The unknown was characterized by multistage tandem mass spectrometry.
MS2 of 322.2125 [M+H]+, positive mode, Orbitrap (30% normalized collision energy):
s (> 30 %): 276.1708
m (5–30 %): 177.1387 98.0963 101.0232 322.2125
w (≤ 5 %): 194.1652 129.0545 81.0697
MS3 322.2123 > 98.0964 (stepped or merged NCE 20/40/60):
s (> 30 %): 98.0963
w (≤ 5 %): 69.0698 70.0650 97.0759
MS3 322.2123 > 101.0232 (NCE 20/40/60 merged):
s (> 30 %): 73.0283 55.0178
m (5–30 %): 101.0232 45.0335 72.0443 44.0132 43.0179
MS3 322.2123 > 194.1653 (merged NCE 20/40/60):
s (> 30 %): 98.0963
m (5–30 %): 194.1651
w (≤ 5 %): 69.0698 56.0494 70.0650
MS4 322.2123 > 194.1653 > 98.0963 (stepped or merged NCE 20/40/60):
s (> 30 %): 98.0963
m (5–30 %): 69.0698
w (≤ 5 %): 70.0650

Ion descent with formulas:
C17H28N3O3+ -(C11H16N2O3)-> C6H12N+
C17H28N3O3+ -(C13H23N3)-> C4H5O3+
C17H28N3O3+ -(C6H8O3)-> C11H20N3+ -(C5H8N2)-> C6H12N+
FORMULA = C17H27N3O3
SMILES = CCOC(=O)CCC(=O)N1CCC(Cn2nc(C)cc2C)CC1
